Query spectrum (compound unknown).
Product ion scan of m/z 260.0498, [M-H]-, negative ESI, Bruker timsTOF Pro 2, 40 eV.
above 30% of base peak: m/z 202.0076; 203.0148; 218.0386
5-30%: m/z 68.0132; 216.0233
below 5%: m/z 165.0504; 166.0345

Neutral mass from [M-H]-: 260.0498 + 1.0073 = 261.0571 Da.
Neutral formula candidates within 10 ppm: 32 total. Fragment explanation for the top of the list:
C12H11N3O2S -0.5 ppm, 100%
C10H13FNO4P +1.7 ppm, 100%
C7H11F4N3OS +4.5 ppm, 100%
Parsimony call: C12H11N3O2S (-0.5 ppm, RDBE 9) beats C10H13FNO4P, which covers the fragments equally but needs more heteroatom kinds.
Interpretation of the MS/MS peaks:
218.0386 C10H8N3OS-, loss of C2H2O
216.0233 C10H6N3OS-, loss of C2H4O
202.0076 C9H4N3OS-, loss of C3H6O
68.0132 C3H2NO-, loss of C9H8N2OS
Portions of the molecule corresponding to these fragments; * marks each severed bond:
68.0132 *c1ccon1
Compound: 2-(1,2-oxazol-3-yl)-5-(propan-2-yl)-3H,4H-thieno[2,3-d]pyrimidin-4-one. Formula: C12H11N3O2S. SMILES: CC(C)c1csc2nc(-c3ccon3)[nH]c(=O)c12.
